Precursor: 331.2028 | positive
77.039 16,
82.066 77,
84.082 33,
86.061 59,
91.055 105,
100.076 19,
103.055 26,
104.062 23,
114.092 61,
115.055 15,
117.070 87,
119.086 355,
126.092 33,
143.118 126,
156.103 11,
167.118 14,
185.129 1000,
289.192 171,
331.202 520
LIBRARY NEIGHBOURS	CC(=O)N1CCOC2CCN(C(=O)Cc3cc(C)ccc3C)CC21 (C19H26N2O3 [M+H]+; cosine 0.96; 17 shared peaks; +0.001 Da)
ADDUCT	[M+H]+
NEUTRAL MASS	330.1943
CANDIDATE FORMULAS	C19H26N2O3 (+3.6 ppm), C17H23FN6 (-3.9 ppm), C16H30ClF3O (+5.4 ppm), C14H27ClN6O (+6.2 ppm), C16H27F5O (-8.1 ppm); 26 CHNOPSFCl formulas within 10 ppm
FORMULA	C19H26N2O3
PRECURSOR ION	C19H27N2O3+
RDBE	8
SMILES	CCc1ccccc1CC(=O)N1CCC2OCCN(C(C)=O)C2C1
NAME	1-{4-acetyl-octahydro-2H-pyrido[4,3-b][1,4]oxazin-6-yl}-2-(2-ethylphenyl)ethan-1-one
INSTRUMENT	Bruker timsTOF Pro 2
COLLISION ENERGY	stepped 20/40/60 eV
CCS	178.0
